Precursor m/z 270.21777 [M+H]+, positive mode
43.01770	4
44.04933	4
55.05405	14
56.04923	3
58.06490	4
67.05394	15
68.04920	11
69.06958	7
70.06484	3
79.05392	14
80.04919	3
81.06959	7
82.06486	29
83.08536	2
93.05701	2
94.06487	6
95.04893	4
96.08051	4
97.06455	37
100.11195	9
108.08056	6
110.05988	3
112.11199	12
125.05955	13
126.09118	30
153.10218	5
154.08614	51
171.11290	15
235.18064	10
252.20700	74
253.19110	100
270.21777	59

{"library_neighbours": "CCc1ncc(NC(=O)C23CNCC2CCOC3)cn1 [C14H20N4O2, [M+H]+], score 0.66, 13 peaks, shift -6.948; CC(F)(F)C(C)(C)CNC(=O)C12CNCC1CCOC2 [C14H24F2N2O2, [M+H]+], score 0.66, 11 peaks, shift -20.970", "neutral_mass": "269.2103", "candidate_formulas": "C14H27N3O2 (+0.6 ppm)", "formula": "C14H27N3O2", "fragments": "253.19110 C14H25N2O2+; 252.20700 C14H26N3O+; 154.08614 C8H12NO2+; 126.09118 C7H12NO+; 97.06455 C6H9O+", "smiles": "CCC(N)(CC)CNC(=O)C12CNCC1CCOC2", "instrument": "Orbitrap ID-X", "collision_energy": "NCE 20/30/60 merged"}
